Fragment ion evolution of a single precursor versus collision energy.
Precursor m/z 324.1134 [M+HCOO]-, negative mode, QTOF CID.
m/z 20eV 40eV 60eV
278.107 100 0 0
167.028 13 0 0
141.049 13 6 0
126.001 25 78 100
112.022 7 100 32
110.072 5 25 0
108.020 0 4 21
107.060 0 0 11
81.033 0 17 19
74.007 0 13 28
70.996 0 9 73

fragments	278.107 C12H16N5OS-, 167.028 C7H7N2OS-, 141.049 C6H9N2S-, 112.022 C5H6NS-, 110.072 C5H8N3-, 108.020 C4H2N3O-
formula	C12H17N5OS
smiles	CCn1cc(NC(=O)NCc2sc(C)nc2C)cn1
name	1-[(2,4-dimethyl-1,3-thiazol-5-yl)methyl]-3-(1-ethyl-1H-pyrazol-4-yl)urea
